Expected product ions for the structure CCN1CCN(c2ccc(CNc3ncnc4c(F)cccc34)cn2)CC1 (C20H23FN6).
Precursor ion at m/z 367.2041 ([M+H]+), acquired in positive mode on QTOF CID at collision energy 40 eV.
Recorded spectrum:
	99.093 = 0.04
	106.066 = 0.04
	111.092 = 0.05
	112.100 = 0.14
	133.076 = 0.15
	147.092 = 0.17
	160.098 = 0.04
	161.107 = 0.06
	175.110 = 0.09
	175.125 = 0.15
	204.150 = 1.00
	296.132 = 0.05
